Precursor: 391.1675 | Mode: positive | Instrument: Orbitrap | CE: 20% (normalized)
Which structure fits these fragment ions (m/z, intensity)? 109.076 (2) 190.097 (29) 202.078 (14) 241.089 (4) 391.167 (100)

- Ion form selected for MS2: [M+H]+
- Which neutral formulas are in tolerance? C21H19FN6O (-0.5 ppm), C12H25ClF2N6O4 (+2.1 ppm), C16H28ClN4O3P (+3.8 ppm); 61 CHNOPSFCl formulas within 5 ppm
- What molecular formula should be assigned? C21H19FN6O
- Which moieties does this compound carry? amide, benzene ring, pyridine, imidazole, aryl fluoride
- In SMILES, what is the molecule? O=C(CCNc1c(-c2ccc(F)cc2)nc2cnccn12)NCc1ccccn1
- Title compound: 3-{[2-(4-FLUOROPHENYL)IMIDAZO[1,2-A]PYRAZIN-3-YL]AMINO}-N-[(PYRIDIN-2-YL)METHYL]PROPANAMIDE
